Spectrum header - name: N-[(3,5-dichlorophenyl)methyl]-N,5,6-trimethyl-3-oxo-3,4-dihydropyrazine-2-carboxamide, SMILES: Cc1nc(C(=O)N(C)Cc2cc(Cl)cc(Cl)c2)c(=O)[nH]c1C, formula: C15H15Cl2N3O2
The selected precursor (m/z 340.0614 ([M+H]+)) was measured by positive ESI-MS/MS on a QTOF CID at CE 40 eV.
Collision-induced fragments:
123.056 <100>, 158.977 <85>, 151.051 <21>, 95.061 <10>, 82.030 <7>, 190.019 <7>, 164.082 <4>
